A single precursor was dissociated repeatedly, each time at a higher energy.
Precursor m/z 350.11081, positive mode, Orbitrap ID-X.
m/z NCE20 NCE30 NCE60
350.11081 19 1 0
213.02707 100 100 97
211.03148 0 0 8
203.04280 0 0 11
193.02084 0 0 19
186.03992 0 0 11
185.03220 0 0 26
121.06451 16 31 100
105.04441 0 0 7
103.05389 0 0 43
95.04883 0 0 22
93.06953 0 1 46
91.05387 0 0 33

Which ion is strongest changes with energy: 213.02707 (C9H4F3N2O+) at the low end, 121.06451 (C8H9O+) at the high end.
Adduct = [M+H]+
Fragments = 213.02707 C9H4F3N2O+, 193.02084 C9H3F2N2O+, 186.03992 C8H5F3N2+, 185.03220 C8H4F3N2+, 121.06451 C8H9O+, 103.05389 C8H7+, 95.04883 C6H7O+, 93.06953 C7H9+
Formula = C17H14F3N3O2
Smiles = O=C(NCCc1ccc(O)cc1)c1ccc2nc(C(F)(F)F)[nH]c2c1
